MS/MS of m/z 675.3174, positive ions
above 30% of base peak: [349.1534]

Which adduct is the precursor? [2M+Na]+. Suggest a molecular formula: C19H22N2O3. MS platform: Bruker timsTOF Pro 2. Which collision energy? 20 eV. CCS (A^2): 240.9.
